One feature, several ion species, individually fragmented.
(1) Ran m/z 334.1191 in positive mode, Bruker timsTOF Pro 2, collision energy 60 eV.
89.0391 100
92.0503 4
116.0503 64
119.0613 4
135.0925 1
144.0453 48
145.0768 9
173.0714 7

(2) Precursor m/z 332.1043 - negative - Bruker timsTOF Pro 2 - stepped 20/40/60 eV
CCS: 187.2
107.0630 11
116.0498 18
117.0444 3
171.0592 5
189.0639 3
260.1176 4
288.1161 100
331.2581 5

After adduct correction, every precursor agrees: 333.1118 from 334.1191 as [M+H]+; 333.1116 from 332.1043 as [M-H]-.
What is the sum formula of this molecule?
C19H15N3O3
Annotated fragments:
from the [M-H]- precursor, 288.1161 C18H14N3O-; 171.0592 C10H7N2O-; 116.0498 C8H6N-
Translate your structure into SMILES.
Cc1cccn2c(=O)cc(COC(=O)c3cc4ccccc4[nH]3)nc12
